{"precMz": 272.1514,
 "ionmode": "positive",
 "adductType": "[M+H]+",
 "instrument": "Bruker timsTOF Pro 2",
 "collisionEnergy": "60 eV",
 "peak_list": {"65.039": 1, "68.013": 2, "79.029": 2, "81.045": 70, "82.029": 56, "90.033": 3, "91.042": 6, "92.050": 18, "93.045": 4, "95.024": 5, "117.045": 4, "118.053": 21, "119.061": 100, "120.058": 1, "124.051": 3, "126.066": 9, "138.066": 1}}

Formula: C14H17N5O
Smiles: C#CCn1cc(CN(C)c2cc(OCC)ncn2)cn1
